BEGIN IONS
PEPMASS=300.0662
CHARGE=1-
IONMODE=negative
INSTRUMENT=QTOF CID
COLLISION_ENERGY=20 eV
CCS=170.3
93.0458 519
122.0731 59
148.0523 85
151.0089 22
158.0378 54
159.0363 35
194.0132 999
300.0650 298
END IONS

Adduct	[M-H]-
Neutral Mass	301.0730
Formula	C14H12ClN5O
Rdbe	11
Groups	amide; pyridine; imidazole; pyrazole; aryl chloride
Smiles	O=C(c1cnn2cccc(Cl)c12)N1CCc2nc[nH]c2C1
